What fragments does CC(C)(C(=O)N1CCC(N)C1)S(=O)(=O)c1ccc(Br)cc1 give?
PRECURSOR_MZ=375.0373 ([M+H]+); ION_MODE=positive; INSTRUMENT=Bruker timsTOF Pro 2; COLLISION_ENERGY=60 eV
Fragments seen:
peakList = [(68.0515,24,"C4H6N+"),(71.0623,12,"C3H7N2+"),(82.0659,27,"C5H8N+"),(85.0777,82,"C4H9N2+"),(87.0931,19,"C4H11N2+"),(96.0035,61,"C5H4S+"),(127.1239,53,"C7H15N2+"),(154.9501,43,"C6H4Br+"),(155.1190,35,"C8H15N2O+"),(156.1285,17),(174.9209,42,"C5H4BrS+"),(202.9161,100,"C6H4BrOS+")]
